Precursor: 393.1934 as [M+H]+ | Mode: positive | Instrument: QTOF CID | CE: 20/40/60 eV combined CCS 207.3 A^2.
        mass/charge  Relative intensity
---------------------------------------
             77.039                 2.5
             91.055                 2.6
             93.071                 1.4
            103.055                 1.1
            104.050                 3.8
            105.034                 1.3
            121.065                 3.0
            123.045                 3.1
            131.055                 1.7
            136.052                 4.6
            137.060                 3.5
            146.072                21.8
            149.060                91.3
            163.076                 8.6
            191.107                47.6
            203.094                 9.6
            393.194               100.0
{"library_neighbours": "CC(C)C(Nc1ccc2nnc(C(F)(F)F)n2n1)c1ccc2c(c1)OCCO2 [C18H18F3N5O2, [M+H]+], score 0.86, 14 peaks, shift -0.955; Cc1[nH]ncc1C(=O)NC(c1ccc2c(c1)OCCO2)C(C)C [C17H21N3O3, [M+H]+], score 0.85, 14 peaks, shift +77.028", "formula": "C22H24N4O3", "smiles": "CC(C)C(NC(=O)Cn1cnc(-c2ccccc2)n1)c1ccc2c(c1)OCCO2", "name": "N-[1-(2,3-dihydro-1,4-benzodioxin-6-yl)-2-methylpropyl]-2-(3-phenyl-1H-1,2,4-triazol-1-yl)acetamide"}
